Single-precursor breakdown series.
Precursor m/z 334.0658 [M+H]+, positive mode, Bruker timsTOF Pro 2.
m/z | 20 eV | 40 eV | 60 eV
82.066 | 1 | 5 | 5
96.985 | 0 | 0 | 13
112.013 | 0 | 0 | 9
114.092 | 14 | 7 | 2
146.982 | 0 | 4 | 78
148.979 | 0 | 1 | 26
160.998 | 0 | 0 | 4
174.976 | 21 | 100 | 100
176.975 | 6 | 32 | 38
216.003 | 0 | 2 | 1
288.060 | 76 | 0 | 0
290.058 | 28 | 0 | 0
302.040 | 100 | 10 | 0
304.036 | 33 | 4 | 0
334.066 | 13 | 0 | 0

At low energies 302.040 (C13H11ClF2NO3+) dominates the spectrum; 174.976 (C7H2ClF2O+) does so at high energies.
FORMULA	C14H14ClF2NO4
SMILES	COCC1(C(=O)O)CCCN1C(=O)c1ccc(F)c(Cl)c1F
